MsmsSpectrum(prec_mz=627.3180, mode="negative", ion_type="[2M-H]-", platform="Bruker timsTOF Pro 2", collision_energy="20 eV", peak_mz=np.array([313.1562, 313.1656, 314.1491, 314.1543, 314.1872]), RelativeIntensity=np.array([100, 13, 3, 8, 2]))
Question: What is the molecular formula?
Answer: C18H22N2O3
